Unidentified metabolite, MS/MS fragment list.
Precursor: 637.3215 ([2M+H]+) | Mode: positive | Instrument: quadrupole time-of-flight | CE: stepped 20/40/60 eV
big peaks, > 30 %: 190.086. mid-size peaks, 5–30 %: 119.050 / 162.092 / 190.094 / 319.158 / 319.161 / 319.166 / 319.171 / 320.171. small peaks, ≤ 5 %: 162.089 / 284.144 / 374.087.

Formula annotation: C17H22N2O4
Q: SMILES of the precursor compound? N1(C(=O)CN(C)C(=O)c2ccc(C)cc2)CCCC(C(=O)O)C1
